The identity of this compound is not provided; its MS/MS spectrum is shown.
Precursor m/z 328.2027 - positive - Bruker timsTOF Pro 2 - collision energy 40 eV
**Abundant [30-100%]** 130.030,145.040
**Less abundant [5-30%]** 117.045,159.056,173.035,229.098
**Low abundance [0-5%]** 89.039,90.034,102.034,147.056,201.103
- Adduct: [M+H]+
- Formula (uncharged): C19H25N3O2
- Suggested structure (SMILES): CC(C)Cn1nc(C(=O)N(C(C)C)C2CC2)c2ccccc2c1=O
